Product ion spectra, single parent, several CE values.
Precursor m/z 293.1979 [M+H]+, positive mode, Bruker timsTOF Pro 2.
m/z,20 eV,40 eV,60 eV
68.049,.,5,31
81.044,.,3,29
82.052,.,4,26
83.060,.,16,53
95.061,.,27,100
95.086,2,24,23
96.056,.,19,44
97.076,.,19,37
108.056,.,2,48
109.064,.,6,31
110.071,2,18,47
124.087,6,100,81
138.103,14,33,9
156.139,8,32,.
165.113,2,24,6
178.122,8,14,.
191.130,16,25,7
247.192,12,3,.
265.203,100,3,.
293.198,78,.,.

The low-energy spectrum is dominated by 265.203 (C14H25N4O+), the high-energy spectrum by 95.061 (C5H7N2+).
1. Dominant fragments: 265.203 C14H25N4O+, 247.192 C14H23N4+, 191.130 C10H15N4+, 178.122 C11H16NO+, 165.113 C8H13N4+, 156.139 C9H18NO+, 138.103 C7H12N3+, 124.087 C6H10N3+
2. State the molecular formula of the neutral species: C15H24N4O2
3. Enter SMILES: Cn1cc(N2CCN(CC3CCC(C)(C)O3)CC2=O)cn1
